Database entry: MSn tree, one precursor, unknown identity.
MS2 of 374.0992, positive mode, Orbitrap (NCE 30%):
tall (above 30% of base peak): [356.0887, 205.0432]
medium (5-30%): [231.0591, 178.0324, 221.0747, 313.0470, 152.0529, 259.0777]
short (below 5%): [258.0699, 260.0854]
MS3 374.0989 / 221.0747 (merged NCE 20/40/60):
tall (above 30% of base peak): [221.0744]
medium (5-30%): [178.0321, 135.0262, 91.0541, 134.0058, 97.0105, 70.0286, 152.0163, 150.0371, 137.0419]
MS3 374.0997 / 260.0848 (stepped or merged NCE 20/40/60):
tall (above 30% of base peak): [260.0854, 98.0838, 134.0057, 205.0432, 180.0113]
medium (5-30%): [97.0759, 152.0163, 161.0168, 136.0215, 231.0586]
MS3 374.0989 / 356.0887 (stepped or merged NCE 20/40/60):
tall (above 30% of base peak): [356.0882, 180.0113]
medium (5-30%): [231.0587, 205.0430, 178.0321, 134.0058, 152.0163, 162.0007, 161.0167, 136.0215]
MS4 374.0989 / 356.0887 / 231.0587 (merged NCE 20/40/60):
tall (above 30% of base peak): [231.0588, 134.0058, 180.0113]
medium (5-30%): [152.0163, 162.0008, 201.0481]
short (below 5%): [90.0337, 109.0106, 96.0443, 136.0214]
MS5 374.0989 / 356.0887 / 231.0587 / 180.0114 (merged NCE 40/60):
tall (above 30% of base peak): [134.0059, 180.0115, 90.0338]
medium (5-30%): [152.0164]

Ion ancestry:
C18H20N3O2S2+, minus C7H7NOS gives C11H13N2OS+
C18H20N3O2S2+, minus C5H6OS gives C13H14N3OS+
C18H20N3O2S2+, minus H2O gives C18H18N3OS2+, minus C6H7NS gives C12H11N2OS+
adduct: [M+H]+
formula: C18H19N3O2S2
smiles: C(=O)(c1nc2ccccc2s1)N1CCN(CC(O)c2cccs2)CC1
